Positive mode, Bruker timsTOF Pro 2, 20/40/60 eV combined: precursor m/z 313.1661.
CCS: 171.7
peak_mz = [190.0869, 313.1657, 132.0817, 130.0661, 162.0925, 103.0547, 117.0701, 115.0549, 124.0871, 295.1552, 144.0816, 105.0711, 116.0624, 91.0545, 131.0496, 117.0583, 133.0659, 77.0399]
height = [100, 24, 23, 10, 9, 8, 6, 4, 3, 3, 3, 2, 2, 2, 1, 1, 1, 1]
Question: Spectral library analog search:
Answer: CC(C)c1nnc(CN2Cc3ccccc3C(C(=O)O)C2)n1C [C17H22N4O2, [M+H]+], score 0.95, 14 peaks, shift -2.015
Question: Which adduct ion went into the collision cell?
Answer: [M+H]+
Question: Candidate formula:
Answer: C17H20N4O2
Question: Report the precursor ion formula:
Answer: C17H21N4O2+
Question: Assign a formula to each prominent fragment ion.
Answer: 190.0869 C11H12NO2+, 162.0925 C10H12NO+, 132.0817 C9H10N+, 130.0661 C9H8N+, 103.0547 C8H7+
Question: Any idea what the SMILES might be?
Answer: Cc1nnc(CN2Cc3ccccc3C(C(=O)O)C2)n1C1CC1
Question: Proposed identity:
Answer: 2-[(4-cyclopropyl-5-methyl-4H-1,2,4-triazol-3-yl)methyl]-1,2,3,4-tetrahydroisoquinoline-4-carboxylic acid
